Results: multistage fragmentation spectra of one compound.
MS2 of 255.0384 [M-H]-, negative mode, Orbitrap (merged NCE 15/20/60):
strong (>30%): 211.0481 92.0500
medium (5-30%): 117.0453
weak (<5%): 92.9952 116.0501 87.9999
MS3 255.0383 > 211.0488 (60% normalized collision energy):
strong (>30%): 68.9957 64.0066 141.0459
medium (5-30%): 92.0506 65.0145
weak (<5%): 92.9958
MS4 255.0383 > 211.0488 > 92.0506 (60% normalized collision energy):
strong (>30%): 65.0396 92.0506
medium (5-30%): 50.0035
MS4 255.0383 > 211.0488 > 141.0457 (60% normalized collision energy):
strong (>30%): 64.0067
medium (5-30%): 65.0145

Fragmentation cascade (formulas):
C11H6F3N2O2- -(CO2)-> C10H6F3N2- -(CHF3)-> C9H5N2-
formula	C11H7F3N2O2
smiles	c1(C(=O)O)cnn(-c2ccccc2)c1C(F)(F)F
